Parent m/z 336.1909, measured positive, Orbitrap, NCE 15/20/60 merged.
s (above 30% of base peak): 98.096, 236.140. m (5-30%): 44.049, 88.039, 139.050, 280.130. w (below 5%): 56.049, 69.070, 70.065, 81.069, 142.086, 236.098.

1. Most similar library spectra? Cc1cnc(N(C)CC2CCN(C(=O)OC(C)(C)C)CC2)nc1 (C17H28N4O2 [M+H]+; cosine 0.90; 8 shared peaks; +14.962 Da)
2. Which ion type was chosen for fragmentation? [M+H]+
3. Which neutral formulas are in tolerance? C12H26ClN7O2 (-0.1 ppm), C18H26FN3S (+1.4 ppm), C17H25N3O4 (-2.6 ppm); 13 CHNOPSFCl formulas within 5 ppm
4. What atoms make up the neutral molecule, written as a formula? C17H25N3O4
5. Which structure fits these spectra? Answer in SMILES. C1CCN(C(=O)OC(C)(C)C)CC1COc1cc(C(N)=O)ccn1
